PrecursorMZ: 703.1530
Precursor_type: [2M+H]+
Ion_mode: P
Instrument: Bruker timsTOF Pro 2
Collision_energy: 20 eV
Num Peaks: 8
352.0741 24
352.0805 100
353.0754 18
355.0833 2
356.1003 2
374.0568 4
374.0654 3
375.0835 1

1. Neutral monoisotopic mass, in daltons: 351.0711
2. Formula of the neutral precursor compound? C15H17N3O3S2
